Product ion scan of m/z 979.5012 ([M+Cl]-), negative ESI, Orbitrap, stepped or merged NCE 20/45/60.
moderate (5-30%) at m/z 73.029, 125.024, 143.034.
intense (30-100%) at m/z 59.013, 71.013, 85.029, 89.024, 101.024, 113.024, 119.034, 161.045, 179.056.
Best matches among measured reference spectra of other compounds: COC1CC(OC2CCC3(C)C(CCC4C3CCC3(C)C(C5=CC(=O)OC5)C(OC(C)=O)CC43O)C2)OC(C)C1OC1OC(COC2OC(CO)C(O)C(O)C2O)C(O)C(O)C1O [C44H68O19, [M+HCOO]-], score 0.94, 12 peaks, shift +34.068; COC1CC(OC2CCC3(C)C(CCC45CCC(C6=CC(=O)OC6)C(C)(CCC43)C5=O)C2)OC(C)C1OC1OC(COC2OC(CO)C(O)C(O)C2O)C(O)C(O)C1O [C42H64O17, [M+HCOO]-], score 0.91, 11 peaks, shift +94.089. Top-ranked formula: C48H80O18. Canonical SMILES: CC1OC(OC2C(COC3OC(CO)C(O)C(O)C3O)OC(OC3CCC4(C)C(CCC5(C)C4CC=C4C6CC(C)(C)CCC6(CO)C(O)CC45C)C3(C)CO)C(O)C2O)C(O)C(O)C1O. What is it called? Nepasaikosaponin k.
